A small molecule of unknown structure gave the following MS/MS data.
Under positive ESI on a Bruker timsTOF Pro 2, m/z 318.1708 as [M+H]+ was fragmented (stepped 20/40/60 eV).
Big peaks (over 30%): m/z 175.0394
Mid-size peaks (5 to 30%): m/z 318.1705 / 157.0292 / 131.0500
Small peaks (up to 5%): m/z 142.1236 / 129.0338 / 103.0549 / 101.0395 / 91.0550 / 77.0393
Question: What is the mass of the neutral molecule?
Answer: 317.1627
Question: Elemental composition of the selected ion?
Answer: C18H24NO4+
Question: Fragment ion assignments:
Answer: 175.0394 C10H7O3+, 157.0292 C10H5O2+, 131.0500 C9H7O+, 77.0393 C6H5+
Question: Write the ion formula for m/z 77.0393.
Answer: C6H5+
Question: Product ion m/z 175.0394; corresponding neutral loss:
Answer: C8H17NO
Question: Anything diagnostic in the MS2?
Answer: 77.0393 = phenyl
Question: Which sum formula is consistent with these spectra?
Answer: C18H23NO4
Question: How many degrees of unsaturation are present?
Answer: 8
Question: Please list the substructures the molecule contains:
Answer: carboxylic acid; tertiary amine; benzene ring; pyrrolidine; furan
Question: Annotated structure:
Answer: CC(C)COC1CCN(Cc2ccc3oc(C(=O)O)cc3c2)C1
